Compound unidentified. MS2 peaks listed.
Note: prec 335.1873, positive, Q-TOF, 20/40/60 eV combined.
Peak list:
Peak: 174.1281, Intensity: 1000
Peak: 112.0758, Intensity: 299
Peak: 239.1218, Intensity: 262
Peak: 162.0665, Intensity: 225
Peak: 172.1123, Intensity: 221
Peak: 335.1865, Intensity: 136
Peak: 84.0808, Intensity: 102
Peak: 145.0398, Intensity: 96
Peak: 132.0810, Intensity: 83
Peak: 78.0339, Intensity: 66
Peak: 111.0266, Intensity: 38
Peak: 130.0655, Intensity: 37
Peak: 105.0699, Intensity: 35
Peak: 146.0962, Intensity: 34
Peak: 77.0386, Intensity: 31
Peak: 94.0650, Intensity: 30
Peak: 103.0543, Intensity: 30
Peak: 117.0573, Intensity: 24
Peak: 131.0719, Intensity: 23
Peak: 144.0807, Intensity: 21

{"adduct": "[M+H]+", "diagnostic_ions": "77.0386 = phenyl", "formula": "C20H22N4O", "rdbe": "12", "smiles": "CC(Nc1cc(=O)n2ccccc2n1)c1cccc(N2CCCC2)c1"}
